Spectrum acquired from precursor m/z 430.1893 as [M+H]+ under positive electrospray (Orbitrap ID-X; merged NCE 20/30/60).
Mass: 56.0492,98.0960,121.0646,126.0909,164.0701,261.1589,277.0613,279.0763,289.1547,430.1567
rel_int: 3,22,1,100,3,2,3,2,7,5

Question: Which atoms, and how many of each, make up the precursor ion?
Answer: C23H29ClN3O3+
Question: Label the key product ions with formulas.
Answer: 289.1547 C16H21N2O3+, 126.0909 C7H12NO+, 98.0960 C6H12N+
Question: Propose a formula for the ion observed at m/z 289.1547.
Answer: C16H21N2O3+
Question: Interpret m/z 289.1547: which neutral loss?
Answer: C7H8ClN
Question: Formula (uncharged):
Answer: C23H28ClN3O3
Question: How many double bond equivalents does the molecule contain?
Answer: 11
Question: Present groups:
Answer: amide, methoxy, urea, benzene ring, piperidine, aryl chloride
Question: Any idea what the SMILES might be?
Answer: COc1cccc(CNC(=O)C2(C)CCN(C(=O)Nc3ccc(C)c(Cl)c3)CC2)c1
Question: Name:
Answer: N1-(3-CHLORO-4-METHYLPHENYL)-N4-[(3-METHOXYPHENYL)METHYL]-4-METHYLPIPERIDINE-1,4-DICARBOXAMIDE
